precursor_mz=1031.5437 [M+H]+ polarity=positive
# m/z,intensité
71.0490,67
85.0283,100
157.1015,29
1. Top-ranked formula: C51H82O21
2. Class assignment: Steroidal glycosides
3. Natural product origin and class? Terpenoids; Steroids; Furostane steroids
4. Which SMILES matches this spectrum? CC1=C(CCC(C)COC2OC(CO)C(O)C(O)C2O)OC2CC3C4CC=C5CC(OC6OC(CO)C(OC7OC(C)C(O)C(O)C7O)C(O)C6OC6OC(C)C(O)C(O)C6O)CCC5(C)C4CCC3(C)C12
5. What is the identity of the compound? Pseudoprotodioscin
6. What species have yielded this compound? Smilax china, Dioscorea panthaica and others
7. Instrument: Orbitrap ID-X
8. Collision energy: NCE 60
